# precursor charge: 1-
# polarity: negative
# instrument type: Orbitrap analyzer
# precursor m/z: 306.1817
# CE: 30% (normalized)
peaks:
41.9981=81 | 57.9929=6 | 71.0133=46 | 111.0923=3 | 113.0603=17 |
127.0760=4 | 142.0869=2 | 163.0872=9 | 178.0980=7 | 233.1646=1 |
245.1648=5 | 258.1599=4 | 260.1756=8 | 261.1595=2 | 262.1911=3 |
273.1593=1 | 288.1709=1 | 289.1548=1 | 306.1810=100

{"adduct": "[M-H]-", "precursor_ion": "C16H24N3O3-", "formula": "C16H25N3O3", "rdbe": "6", "class": "Benzoic acids and derivatives", "groups": "amide, aniline nitrogen, benzene ring", "smiles": "CN(C)c1ccc(C(=O)NCCCCCCC(=O)NO)cc1"}
